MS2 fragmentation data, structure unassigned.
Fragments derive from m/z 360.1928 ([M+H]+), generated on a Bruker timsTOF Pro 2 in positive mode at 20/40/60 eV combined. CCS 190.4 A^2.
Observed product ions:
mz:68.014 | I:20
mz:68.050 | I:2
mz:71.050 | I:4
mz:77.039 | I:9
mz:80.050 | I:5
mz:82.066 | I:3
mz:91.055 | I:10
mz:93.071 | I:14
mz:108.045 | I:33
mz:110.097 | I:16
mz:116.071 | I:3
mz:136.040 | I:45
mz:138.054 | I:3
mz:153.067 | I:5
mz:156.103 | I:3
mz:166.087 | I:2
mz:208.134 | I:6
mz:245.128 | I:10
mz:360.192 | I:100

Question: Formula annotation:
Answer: C19H25N3O4
Question: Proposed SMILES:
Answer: COC1(C(=O)NC2CC3CCC(C2)N3C(=O)c2conc2C2CC2)CC1
